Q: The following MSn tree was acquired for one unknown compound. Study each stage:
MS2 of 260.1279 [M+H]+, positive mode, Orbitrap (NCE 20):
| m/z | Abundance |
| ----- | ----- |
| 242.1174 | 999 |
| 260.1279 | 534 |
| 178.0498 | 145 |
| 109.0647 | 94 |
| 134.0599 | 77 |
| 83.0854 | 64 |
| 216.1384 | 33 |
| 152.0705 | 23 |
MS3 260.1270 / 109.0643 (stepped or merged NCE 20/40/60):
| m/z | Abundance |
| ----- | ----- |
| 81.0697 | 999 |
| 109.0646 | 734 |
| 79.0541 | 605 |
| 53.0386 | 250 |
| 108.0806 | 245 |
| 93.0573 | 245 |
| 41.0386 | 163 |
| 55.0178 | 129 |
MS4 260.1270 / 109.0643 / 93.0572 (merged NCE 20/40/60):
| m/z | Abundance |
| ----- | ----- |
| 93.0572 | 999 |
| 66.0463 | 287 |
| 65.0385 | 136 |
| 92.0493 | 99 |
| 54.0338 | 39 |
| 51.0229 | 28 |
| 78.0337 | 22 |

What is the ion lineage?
C15H18NO3+, minus C8H9NO2 gives C7H9O+
Determine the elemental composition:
C15H17NO3
What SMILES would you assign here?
Cc1ccc(NC(=O)C2C3CCCC32)cc1C(=O)O
